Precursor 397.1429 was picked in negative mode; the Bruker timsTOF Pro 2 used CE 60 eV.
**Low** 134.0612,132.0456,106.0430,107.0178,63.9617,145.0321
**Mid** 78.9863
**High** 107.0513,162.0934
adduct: [M+HCOO]-
neutral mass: 352.1457
candidate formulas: C18H25O5P (+2.1 ppm), C17H24N2O4S (-2.8 ppm), C12H19F3N6O3 (-6.7 ppm); 70 CHNOPSFCl formulas within 10 ppm
formula: C17H24N2O4S
fragments: 162.0934 C10H12NO-, 107.0513 C7H7O-, 78.9863 CH3O2S-
rdbe: 7
smiles: O=S1(=O)CC(NC(=O)NC2CCOc3c(C)cccc32)CCC1C
name: 3-(6-methyl-1,1-dioxo-1lambda6-thian-3-yl)-1-[(4R)-8-methyl-3,4-dihydro-2H-1-benzopyran-4-yl]urea
